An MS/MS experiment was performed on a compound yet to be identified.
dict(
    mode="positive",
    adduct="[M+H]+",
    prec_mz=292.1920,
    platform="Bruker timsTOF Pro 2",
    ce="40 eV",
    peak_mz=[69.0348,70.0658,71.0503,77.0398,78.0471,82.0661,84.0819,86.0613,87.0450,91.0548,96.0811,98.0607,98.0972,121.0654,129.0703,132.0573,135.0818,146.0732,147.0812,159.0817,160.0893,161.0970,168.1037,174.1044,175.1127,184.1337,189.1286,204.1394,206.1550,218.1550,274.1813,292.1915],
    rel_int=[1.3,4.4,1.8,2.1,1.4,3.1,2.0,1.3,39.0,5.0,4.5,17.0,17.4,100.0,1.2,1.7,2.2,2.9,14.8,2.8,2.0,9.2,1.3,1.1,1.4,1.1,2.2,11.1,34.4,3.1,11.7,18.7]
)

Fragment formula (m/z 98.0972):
C6H12N+
Identify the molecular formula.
C17H25NO3
Anyone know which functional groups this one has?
carboxylic acid, methoxy, tertiary amine, benzene ring, piperidine
Suggested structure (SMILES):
O=C(O)CCCN1CCC(Cc2ccc(OC)cc2)CC1
